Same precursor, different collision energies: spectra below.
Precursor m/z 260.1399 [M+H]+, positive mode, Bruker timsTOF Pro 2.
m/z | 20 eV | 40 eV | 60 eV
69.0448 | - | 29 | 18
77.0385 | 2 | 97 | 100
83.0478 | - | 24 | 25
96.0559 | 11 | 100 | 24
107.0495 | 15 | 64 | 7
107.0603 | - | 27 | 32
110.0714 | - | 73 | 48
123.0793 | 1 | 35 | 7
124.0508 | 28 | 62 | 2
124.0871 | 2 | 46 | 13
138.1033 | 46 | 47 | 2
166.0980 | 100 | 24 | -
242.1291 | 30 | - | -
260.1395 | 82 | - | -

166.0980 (C8H12N3O+) is most intense at low collision energy but is overtaken by 77.0385 (C6H5+) at high collision energy.
- Assigned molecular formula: C14H17N3O2
- Tentative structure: CC(C)c1c[nH]nc1NC(=O)COc1ccccc1
